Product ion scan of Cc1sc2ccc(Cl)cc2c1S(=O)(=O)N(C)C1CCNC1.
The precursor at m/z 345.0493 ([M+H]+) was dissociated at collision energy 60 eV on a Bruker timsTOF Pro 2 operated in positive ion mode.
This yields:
High: 134.019 145.011 146.019 180.988 196.983
Mid: 70.066 85.077 99.093 102.047 118.066 125.016 133.011 137.017 142.973 149.016 167.980 168.988
Low: 97.076 101.039 118.042
Ion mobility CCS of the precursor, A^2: 176.3
